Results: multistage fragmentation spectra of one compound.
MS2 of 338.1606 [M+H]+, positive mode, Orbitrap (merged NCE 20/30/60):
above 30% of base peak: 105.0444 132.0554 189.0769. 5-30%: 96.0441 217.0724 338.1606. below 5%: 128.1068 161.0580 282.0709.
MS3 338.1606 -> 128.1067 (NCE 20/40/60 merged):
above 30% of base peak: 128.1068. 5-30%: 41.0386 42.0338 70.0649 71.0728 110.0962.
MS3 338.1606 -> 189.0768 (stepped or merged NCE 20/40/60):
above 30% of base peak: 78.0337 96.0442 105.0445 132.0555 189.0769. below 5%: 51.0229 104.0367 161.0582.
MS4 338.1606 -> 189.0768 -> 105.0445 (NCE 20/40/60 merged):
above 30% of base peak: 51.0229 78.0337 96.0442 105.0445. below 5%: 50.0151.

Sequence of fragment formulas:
C18H20N5O2+ -(C9H11NO)-> C9H9N4O+
- What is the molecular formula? C18H19N5O2
- Translate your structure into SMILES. Cc1cccc(NC(=O)Cn2nc(-c3ccccn3)n(C)c2=O)c1C
